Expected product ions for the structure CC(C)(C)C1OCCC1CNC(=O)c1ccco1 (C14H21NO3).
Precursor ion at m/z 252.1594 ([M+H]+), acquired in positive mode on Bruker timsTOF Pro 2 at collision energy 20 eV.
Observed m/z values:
81.0700	7	C6H9+
85.0650	2	C5H9O+
95.0135	100	C5H3O2+
97.1018	8	C7H13+
112.0402	46	C5H6NO2+
123.1174	17	C9H15+
124.0403	97	C6H6NO2+
140.1446	4	C9H18N+
141.1282	5	C9H17O+
234.1493	6	C14H20NO2+
252.1598	16	C14H22NO3+
Ion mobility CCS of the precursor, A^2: 155.1
